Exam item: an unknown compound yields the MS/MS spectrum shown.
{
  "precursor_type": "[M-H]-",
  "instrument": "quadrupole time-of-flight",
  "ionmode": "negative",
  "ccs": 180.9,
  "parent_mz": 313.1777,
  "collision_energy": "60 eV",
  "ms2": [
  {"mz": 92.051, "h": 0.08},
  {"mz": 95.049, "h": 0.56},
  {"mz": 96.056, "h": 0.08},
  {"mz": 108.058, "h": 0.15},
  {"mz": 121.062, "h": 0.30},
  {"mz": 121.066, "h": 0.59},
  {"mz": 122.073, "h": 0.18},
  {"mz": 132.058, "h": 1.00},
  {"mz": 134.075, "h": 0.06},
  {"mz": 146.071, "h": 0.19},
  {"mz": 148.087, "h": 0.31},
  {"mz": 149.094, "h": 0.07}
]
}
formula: C16H22N6O
smiles: Cc1nc(C2CCCCN2C(=O)c2nc(C)c(C)nc2C)n[nH]1
